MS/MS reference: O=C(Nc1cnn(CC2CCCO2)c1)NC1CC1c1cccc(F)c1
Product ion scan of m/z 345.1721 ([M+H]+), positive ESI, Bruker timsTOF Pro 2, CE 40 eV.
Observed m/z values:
152.087:100[C9H11FN+] 135.061:80[C9H8F+] 109.045:75[C7H6F+] 194.093:38[C9H12N3O2+] 115.055:17[C9H7+] 85.065:14[C5H9O+] 133.045:9[C9H6F+] 110.035:9[C4H4N3O+] 67.054:6[C5H7+] 122.035:6[C5H4N3O+] 166.098:4[C8H12N3O+] 132.081:3[C9H10N+] 112.076:3 111.061:2[C7H8F+]
